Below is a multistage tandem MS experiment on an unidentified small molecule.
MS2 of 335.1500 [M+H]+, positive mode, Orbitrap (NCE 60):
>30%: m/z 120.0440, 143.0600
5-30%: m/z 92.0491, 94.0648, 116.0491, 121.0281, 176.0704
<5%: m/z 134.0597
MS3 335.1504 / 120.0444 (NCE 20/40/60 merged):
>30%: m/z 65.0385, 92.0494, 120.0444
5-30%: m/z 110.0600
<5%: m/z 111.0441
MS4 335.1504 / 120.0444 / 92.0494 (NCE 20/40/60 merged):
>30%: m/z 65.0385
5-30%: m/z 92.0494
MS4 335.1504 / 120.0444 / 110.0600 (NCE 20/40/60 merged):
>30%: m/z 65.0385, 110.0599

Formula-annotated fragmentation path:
C19H19N4O2+, minus C12H13N3O gives C7H6NO+, minus CO gives C6H6N+
1. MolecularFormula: C19H18N4O2
2. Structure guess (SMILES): c1cc(C(=O)NN=Cc2c[nH]c3ccccc23)ccc1NC(=O)CC
